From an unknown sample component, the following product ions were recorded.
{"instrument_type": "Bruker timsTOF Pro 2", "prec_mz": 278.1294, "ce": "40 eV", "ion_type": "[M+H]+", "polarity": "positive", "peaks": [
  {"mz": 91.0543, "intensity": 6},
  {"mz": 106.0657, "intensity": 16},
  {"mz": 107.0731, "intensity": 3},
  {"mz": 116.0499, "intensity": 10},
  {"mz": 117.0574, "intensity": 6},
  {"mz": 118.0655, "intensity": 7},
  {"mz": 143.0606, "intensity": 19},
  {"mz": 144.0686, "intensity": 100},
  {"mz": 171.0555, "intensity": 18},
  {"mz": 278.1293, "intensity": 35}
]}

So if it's [M+H]+, the molecule itself is 278.1294 - 1.0073 = 277.1221 Da.
Formula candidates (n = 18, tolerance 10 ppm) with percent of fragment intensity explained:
C14H16FN3O2 -1.9 ppm, 100%
C17H15N3O +2.2 ppm, 100%
C7H13F2N9O +3.6 ppm, 100%
Coverage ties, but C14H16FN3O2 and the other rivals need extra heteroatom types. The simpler C17H15N3O is right (+2.2 ppm; RDBE 12).
Sub-formulas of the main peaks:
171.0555 C10H7N2O+, loss of C7H9N
144.0686 C9H8N2+, loss of C8H8NO
143.0606 C9H7N2+, loss of C8H9NO
118.0655 C8H8N+, loss of C9H8N2O
117.0574 C8H7N+, loss of C9H9N2O
116.0499 C8H6N+, loss of C9H10N2O
107.0731 C7H9N+, loss of C10H7N2O
106.0657 C7H8N+, loss of C10H8N2O
91.0543 C7H7+, loss of C10H9N3O
Portions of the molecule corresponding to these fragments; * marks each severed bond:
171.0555 *C(=O)c1ccc(-n2ccnc2)cc1
144.0686 *c1ccc(-n2ccnc2)cc1
143.0606 *c1ccc(-n2ccnc2)cc1
107.0731 *Nc1ccc(C)cc1
Final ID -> Cc1ccc(NC(=O)c2ccc(-n3ccnc3)cc2)cc1 | C17H15N3O
